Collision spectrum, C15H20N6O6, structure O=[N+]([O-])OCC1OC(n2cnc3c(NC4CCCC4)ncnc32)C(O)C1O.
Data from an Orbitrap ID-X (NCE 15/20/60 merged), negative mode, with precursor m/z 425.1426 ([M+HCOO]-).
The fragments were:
#m/e;Height;assignment
44.9977;5;CHO2-
61.9879;100;NO3-
134.0466;3;C5H4N5-
183.0289;2;
202.1092;26;C10H12N5-
379.1352;11;
